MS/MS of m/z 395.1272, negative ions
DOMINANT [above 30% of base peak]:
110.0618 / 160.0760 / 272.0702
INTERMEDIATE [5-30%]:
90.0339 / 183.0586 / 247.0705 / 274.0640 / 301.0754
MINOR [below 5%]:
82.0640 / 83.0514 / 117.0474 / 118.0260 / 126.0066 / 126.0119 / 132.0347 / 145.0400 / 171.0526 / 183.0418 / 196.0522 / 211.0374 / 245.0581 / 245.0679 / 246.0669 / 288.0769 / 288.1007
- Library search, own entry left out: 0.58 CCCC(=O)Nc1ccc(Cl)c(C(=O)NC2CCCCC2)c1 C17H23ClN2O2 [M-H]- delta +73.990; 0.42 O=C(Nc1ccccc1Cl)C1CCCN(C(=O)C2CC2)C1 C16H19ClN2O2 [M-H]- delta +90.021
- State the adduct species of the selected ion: [M-H]-
- what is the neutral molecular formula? C21H21ClN4O2
- Candidate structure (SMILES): Cc1cc(NC(=O)c2cc(NC(=O)C(C)C)ccc2Cl)n(-c2ccccc2)n1
- MS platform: Bruker timsTOF Pro 2
- Which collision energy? 60 eV
- Collision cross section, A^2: 202.8
